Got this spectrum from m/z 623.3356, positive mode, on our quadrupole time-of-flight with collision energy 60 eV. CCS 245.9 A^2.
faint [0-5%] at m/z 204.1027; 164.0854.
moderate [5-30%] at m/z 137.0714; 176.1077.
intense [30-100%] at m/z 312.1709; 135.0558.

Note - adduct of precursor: [2M+H]+. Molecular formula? C18H21N3O2. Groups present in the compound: amide; methoxy; aniline nitrogen; benzene ring; pyridine. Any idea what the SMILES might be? CNc1ccc(C(=O)N2CCc3cccc(OC)c3CC2)cn1. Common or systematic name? 5-(6-methoxy-2,3,4,5-tetrahydro-1H-3-benzazepine-3-carbonyl)-N-methylpyridin-2-amine.
